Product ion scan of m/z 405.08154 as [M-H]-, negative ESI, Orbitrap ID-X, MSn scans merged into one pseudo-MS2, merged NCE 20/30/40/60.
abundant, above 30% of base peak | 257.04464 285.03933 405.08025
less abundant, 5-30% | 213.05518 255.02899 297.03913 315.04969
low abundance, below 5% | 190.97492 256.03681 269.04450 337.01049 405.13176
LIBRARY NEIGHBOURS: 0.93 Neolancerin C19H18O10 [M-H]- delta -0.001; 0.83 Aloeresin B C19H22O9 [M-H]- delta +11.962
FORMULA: C19H18O10
GROUPS: phenol, alcohol, benzene ring
SMILES: O=c1c2cc(O)ccc2oc2c(C3OC(CO)C(O)C(O)C3O)c(O)cc(O)c12
NAME: Lancerin
REPORTED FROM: Polygala tenuifolia, Polygala caudata, Tripterospermum lanceolatum, Polygala sibirica
